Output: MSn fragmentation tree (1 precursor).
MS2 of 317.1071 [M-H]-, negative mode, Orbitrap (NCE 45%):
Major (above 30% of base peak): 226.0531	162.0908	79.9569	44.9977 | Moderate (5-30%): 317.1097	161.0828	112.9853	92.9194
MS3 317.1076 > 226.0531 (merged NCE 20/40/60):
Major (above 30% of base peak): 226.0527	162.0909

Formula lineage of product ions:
C15H17N4O2S- -(C7H7)-> C8H10N4O2S-
Best-fit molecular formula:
C15H18N4O2S
Enter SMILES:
O=S(=O)(Cc1ccccc1)Nc1cnc(N2CCCC2)nc1
